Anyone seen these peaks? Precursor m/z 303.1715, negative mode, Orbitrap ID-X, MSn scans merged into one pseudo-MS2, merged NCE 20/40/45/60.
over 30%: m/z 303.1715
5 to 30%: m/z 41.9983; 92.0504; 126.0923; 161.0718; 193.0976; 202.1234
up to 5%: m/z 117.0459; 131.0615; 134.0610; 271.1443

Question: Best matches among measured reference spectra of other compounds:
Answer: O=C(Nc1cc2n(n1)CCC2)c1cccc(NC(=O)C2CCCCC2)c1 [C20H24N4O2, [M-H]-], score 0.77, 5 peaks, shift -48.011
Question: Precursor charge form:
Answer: [M-H]-
Question: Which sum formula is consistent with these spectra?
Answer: C17H24N2O3
Question: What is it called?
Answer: 3-[(cyclohexylcarbonyl)amino]-N-(2-methoxyethyl)benzamide
Question: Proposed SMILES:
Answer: COCCNC(=O)c1cccc(NC(=O)C2CCCCC2)c1
